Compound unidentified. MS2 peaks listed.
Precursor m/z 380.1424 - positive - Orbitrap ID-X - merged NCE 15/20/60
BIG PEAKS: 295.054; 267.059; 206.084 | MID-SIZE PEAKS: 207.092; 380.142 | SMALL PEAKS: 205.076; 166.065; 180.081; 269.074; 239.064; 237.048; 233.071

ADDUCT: [M+H]+
FORMULA: C21H21N3O2S
SMILES: O=C(CSc1nccn(-c2cccc3ccccc23)c1=O)NC1CCCC1
